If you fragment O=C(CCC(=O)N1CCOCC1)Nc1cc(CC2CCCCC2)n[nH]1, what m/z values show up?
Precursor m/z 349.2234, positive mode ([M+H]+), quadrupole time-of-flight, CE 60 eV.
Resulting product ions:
- Tall (>30%): 70.0291	114.0555	142.0869	170.0817	216.1498
- Medium (5-30%): 88.0762	114.0920	180.1501
Collision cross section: 196.4
